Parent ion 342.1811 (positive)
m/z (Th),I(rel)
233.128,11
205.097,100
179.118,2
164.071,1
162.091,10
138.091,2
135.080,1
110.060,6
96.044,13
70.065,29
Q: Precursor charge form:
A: [M+H]+
Q: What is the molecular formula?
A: C19H23N3O3
Q: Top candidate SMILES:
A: CCOc1ccccc1NC(=O)N1CCC(Oc2ccc(C)cn2)C1
Q: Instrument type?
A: Orbitrap ID-X
Q: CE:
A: NCE 30%
